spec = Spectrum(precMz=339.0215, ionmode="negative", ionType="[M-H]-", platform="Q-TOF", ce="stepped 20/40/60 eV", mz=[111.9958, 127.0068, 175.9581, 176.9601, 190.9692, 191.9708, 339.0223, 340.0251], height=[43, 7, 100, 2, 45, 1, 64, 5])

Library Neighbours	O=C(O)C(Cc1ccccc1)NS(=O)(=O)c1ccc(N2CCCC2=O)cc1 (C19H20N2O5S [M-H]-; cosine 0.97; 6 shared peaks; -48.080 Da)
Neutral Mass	340.0285
Candidate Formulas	C8H12ClF3N2O7 (+0.8 ppm), C14H13ClN2O4S (+0.9 ppm), C17H9ClF4O (+2.9 ppm), C14H14Cl2N4S (-8.4 ppm); 131 CHNOPSFCl formulas within 10 ppm
Formula	C14H13ClN2O4S
Fragments	190.9692 C5H4ClN2O2S-, 175.9581 C5H3ClNO2S-, 111.9958 C5H3ClN-
Smiles	c1(CC(NS(=O)(=O)c2cncc(Cl)c2)C(=O)O)ccccc1
